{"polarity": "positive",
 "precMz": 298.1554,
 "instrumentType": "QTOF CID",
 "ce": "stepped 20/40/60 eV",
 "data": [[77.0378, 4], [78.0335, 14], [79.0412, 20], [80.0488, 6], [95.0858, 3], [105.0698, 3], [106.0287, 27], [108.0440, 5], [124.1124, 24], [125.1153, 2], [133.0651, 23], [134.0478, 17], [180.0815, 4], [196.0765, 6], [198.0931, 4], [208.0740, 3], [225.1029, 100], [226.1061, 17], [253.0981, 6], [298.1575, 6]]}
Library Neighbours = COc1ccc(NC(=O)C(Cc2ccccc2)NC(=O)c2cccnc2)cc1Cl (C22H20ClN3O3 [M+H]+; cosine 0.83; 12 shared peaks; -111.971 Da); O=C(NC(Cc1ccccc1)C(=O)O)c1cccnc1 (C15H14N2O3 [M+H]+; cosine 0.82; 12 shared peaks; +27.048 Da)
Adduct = [M+H]+
Formula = C17H19N3O2
Precursor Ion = C17H20N3O2+
Fragments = 225.1029 C14H13N2O+, 134.0478 C7H6N2O+, 133.0651 C9H9O+, 106.0287 C6H4NO+, 79.0412 C5H5N+
Diagnostic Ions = 77.0378 = phenyl
Smiles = CN(C)C(=O)C(Cc1ccccc1)NC(=O)c1cccnc1
